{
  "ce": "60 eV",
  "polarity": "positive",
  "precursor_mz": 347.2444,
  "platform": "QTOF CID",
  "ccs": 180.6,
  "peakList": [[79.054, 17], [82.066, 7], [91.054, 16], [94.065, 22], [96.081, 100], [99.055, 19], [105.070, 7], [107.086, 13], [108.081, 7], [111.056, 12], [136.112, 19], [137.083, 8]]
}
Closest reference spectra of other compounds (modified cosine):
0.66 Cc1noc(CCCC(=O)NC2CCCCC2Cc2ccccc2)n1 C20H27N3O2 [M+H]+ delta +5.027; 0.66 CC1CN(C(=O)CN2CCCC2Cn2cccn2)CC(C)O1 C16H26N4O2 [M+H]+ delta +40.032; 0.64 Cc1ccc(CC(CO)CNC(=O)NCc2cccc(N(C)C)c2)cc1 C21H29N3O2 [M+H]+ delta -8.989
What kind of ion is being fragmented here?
[M+H]+
Neutral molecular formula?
C19H30N4O2
What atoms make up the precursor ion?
C19H31N4O2+
Write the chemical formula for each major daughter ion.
136.112 C9H14N+, 96.081 C6H10N+, 94.065 C6H8N+
Loss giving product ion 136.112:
C10H17N3O2
Top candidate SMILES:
C1CC1N(C)CC1CC12CCN(CCC(=O)Nc1cc(C)on1)CC2
Name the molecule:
3-(1-{[cyclopropyl(methyl)amino]methyl}-6-azaspiro[2.5]octan-6-yl)-N-(5-methyl-1,2-oxazol-3-yl)propanamide
